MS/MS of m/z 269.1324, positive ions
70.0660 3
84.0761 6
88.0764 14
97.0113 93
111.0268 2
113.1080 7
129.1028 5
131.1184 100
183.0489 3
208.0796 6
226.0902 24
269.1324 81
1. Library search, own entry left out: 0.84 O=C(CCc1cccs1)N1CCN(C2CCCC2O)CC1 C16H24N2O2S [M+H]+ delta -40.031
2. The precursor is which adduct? [M+H]+
3. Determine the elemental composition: C13H20N2O2S
4. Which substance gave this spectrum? 1-[4-(2-hydroxyethyl)piperazin-1-yl]-3-(thiophen-2-yl)propan-1-one
5. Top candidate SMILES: O=C(CCc1cccs1)N1CCN(CCO)CC1
6. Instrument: Bruker timsTOF Pro 2
7. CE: stepped 20/40/60 eV
8. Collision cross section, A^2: 160.5
